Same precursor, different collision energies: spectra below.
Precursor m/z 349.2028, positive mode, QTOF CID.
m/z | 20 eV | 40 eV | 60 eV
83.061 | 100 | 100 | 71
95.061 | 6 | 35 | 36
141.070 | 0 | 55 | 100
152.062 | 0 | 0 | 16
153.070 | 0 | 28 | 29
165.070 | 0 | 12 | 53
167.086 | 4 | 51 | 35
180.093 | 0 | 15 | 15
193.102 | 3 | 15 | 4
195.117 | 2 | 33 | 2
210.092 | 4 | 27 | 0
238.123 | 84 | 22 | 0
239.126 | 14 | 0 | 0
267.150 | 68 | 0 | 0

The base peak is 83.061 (C4H7N2+) when the collision energy is low and 141.070 (C11H9+) when it is high.
1. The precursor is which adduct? [M+H]+
2. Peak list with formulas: 267.150 C17H19N2O+; 238.123 C16H16NO+; 210.092 C14H12NO+; 195.117 C15H15+; 193.102 C15H13+; 180.093 C14H12+; 167.086 C13H11+; 165.070 C13H9+
3. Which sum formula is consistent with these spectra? C21H24N4O
4. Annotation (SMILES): Cc1n[nH]cc1CNC(=O)N1CCC(c2cccc3ccccc23)CC1
5. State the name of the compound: N-[(3-methyl-1H-pyrazol-4-yl)methyl]-4-(naphthalen-1-yl)piperidine-1-carboxamide
